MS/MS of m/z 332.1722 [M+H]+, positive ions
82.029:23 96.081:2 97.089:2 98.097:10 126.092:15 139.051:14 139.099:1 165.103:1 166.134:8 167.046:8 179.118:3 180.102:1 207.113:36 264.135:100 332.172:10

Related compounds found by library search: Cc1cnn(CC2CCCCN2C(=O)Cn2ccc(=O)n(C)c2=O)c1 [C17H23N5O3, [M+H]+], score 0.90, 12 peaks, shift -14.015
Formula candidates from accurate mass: C16H21N5O3 (+1.5 ppm), C14H23F2N5S (+2.1 ppm), C11H22ClN9O (+4.0 ppm), C10H26ClN5O5 (+8.1 ppm), C11H19F2N9O (-9.5 ppm); 35 CHNOPSFCl formulas within 10 ppm
Based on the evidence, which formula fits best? C16H21N5O3
Notes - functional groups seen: amide, piperidine, pyrazole, pyrimidine
Can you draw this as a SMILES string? Cn1c(=O)ccn(CC(=O)N2CCCCC2Cn2cccn2)c1=O
Library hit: 3-methyl-1-(2-oxo-2-{2-[(1H-pyrazol-1-yl)methyl]piperidin-1-yl}ethyl)-1,2,3,4-tetrahydropyrimidine-2,4-dione
Which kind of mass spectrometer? Bruker timsTOF Pro 2
Collision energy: 20/40/60 eV combined
CCS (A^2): 173.3
